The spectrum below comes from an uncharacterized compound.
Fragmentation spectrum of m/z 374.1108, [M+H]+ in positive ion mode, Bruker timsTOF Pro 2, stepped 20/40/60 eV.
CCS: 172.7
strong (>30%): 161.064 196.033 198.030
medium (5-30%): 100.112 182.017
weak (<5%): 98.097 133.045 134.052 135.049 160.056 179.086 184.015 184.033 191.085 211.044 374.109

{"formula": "C16H21ClFN3O2S", "smiles": "O=S(=O)(NCCc1c[nH]c2cc(F)c(Cl)cc12)N1CCCCCC1"}
